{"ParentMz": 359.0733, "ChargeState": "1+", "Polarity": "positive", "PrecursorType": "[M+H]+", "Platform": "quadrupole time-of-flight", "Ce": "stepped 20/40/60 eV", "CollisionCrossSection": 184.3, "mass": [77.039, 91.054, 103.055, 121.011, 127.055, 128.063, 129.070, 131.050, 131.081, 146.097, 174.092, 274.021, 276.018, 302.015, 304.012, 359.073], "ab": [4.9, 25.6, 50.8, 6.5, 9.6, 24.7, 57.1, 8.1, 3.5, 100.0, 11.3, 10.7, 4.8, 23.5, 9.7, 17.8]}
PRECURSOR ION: C17H16ClN4OS+
FORMULA: C17H15ClN4OS
RDBE: 12
SMILES: O=C(NC1CC1)C(Sc1nc2ncc(Cl)cc2[nH]1)c1ccccc1
